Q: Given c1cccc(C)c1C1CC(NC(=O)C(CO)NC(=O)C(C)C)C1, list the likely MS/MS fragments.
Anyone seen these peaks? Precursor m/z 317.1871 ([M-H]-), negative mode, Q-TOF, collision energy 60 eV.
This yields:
	72.045 | 0.10 C3H6NO-
	73.040 | 0.04 C2H5N2O-
	83.024 | 0.08 C3H3N2O-
	86.061 | 0.06 C4H8NO-
	97.041 | 0.09 C4H5N2O-
	98.062 | 0.02 C5H8NO-
	99.057 | 1.00 C4H7N2O-
	109.078 | 0.02 C6H9N2-
	126.057 | 0.27 C6H8NO2-
	142.089 | 0.03 C7H12NO2-
	169.097 | 0.03 C8H13N2O2-
